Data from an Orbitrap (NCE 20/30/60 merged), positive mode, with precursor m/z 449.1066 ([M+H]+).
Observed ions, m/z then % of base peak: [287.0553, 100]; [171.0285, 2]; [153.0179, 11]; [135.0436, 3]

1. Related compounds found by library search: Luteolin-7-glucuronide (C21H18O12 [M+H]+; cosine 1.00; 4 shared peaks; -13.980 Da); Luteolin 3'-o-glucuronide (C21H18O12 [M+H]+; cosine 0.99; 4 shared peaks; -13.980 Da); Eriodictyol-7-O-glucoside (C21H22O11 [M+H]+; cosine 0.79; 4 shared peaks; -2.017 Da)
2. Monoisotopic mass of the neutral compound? 448.1006
3. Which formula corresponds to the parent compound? C21H20O11
4. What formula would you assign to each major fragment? 287.0553 C15H11O6+; 153.0179 C7H5O4+
5. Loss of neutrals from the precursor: C6H10O5 (an anhydrohexose) to 287.0553
6. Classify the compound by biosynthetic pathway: Shikimates and Phenylpropanoids > Flavonoids
7. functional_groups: phenol, alcohol, glycoside, benzene ring
8. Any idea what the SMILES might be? O=c1cc(-c2ccc(O)c(O)c2)oc2cc(OC3OC(CO)C(O)C(O)C3O)cc(O)c12
9. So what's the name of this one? Cynaroside
